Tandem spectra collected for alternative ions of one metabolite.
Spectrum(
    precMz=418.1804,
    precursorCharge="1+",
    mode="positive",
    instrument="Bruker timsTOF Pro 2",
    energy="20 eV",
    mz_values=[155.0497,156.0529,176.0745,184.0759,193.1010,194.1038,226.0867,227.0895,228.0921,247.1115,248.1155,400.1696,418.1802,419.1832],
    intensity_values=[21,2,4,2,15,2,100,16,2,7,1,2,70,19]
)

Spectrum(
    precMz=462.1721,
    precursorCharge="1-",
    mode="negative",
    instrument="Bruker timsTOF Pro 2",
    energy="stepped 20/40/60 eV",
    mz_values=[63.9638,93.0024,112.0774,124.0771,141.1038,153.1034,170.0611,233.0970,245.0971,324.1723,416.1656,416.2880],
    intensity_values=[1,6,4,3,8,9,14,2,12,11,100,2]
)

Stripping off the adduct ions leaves 417.1731 from 418.1804 as [M+H]+; 417.1739 from 462.1721 as [M+HCOO]-.
formula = C21H27N3O4S
fragments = from the [M+H]+ precursor, 226.0867 C14H12NO2+; 176.0745 C7H14NO2S+; 155.0497 C11H7O+
smiles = O=C(CCNC(=O)c1ccc2ccccc2c1)NC1CCN(S(=O)(=O)CC)CC1
